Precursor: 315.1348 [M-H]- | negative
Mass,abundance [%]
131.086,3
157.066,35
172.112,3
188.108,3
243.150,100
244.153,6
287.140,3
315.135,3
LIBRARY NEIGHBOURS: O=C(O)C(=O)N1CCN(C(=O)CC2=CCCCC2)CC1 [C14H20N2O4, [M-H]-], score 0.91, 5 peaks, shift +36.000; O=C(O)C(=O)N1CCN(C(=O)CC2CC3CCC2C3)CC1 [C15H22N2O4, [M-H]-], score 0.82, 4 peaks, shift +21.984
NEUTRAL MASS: 316.1423
CANDIDATE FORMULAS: C17H20N2O4 (-0.7 ppm), C8H22FN6O4P (-1.1 ppm), C14H27ClF2OS (-5.8 ppm), C11H22F2N2O6 (-8.0 ppm), C17H20F4O (-9.3 ppm); 46 CHNOPSFCl formulas within 10 ppm
FORMULA: C17H20N2O4
FRAGMENTS: 287.140 C16H19N2O3-; 243.150 C15H19N2O-; 157.066 C11H9O-; 131.086 C10H11-
RDBE: 9
GROUPS: carboxylic acid, amide, benzene ring, piperazine
SMILES: O=C(O)C(=O)N1CCN(C(=O)Cc2ccc3c(c2)CCC3)CC1
NAME: 2-{4-[2-(2,3-dihydro-1H-inden-5-yl)acetyl]piperazin-1-yl}-2-oxoacetic acid
INSTRUMENT: Bruker timsTOF Pro 2
COLLISION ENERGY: 20/40/60 eV combined
CCS: 190.4
